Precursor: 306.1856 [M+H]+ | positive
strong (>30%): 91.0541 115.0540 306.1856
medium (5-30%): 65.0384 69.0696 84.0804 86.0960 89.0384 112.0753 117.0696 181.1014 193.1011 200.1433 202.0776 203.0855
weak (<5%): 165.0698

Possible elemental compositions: C21H23NO (+1.2 ppm), C8H22F3N7O2 (-1.3 ppm), C11H21F2N7O (+2.5 ppm); 8 CHNOPSFCl formulas within 5 ppm
What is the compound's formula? C21H23NO
Ring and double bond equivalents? 11
Functional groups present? amide, benzene ring, piperidine
Report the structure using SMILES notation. O=C(C1CC1(c1ccccc1)c1ccccc1)N1CCCCC1
Which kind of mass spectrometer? Orbitrap ID-X, MSn scans merged into one pseudo-MS2
Collision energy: stepped or merged NCE 20/30/40/45/60
